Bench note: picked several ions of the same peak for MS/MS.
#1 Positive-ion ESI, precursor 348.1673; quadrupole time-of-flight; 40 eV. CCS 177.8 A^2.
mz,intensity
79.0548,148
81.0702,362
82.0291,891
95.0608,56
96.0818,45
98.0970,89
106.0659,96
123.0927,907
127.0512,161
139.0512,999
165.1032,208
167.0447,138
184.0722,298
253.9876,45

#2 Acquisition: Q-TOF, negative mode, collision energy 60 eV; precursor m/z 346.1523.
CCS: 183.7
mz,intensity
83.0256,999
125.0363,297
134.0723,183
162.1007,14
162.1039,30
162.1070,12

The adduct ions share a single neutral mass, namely 347.1600 from 348.1673 as [M+H]+, 347.1596 from 346.1523 as [M-H]-.
Formula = C16H21N5O4
Fragments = from the [M-H]- precursor, 162.1039 C9H12N3-; 134.0723 C7H8N3-; 125.0363 C5H5N2O2-; 83.0256 C3H3N2O-
Smiles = Cc1nc(C2(NC(=O)Cn3ccc(=O)n(C)c3=O)CCCCC2)no1
